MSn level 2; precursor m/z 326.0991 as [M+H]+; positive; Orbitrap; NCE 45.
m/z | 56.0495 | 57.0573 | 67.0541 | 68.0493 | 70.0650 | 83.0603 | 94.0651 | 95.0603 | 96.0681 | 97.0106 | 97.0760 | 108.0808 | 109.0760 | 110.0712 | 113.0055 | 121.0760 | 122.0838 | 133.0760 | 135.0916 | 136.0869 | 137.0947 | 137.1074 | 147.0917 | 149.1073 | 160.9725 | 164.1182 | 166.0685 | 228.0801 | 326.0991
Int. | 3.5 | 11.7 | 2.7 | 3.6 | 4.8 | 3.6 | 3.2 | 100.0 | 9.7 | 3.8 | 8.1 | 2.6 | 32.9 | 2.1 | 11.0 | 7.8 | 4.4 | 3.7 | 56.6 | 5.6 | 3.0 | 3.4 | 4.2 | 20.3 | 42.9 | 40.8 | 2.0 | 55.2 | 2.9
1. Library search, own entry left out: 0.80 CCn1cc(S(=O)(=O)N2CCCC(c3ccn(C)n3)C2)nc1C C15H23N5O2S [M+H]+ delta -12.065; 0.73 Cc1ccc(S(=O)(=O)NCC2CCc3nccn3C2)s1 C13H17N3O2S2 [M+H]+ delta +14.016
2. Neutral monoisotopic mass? 325.0919
3. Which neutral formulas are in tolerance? C14H19N3O2S2 (-0.1 ppm), C11H15ClF3N5O (+0.3 ppm), C9H20ClF3N3O2P (-4.8 ppm); 32 CHNOPSFCl formulas within 5 ppm
4. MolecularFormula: C14H19N3O2S2
5. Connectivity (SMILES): N1(S(=O)(=O)c2ccc(C)s2)CCCC(c2ccn(C)n2)C1
